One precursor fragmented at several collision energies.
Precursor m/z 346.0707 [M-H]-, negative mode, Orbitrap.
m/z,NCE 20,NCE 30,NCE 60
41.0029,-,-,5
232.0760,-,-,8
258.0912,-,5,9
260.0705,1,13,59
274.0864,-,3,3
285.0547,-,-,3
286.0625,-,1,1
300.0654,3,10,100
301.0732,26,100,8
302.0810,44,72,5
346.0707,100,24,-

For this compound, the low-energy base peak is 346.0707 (C20H12NO5-) and the high-energy base peak is 300.0654 (C19H10NO3-).
Q: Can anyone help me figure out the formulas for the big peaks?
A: 302.0810 C19H12NO3-, 301.0732 C19H11NO3-, 300.0654 C19H10NO3-
Q: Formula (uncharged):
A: C20H13NO5
Q: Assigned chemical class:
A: 1-benzopyrans
Q: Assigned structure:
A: Nc1ccc2c(c1)C1(OC2=O)c2ccc(O)cc2Oc2cc(O)ccc21
Q: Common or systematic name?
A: 6-Aminofluorescein
